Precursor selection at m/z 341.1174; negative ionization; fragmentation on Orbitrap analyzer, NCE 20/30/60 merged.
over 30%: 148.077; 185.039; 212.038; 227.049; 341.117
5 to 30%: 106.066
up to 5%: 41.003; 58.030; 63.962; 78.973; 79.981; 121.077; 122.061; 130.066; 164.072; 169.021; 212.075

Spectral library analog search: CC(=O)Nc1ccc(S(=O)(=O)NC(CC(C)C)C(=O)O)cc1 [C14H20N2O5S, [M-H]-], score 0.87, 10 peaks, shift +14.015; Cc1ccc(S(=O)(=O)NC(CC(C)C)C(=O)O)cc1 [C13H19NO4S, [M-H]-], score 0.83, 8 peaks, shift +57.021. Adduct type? [M-H]-. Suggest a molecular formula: C15H22N2O5S. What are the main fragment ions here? 227.049 C9H11N2O3S-, 212.038 C9H10NO3S-, 185.039 C7H9N2O2S-, 148.077 C9H10NO-, 106.066 C7H8N-. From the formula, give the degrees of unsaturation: 6. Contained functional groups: carboxylic acid, amide, sulfonamide, benzene ring. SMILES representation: CC(=O)Nc1cc(S(=O)(=O)NC(CC(C)C)C(=O)O)ccc1C.
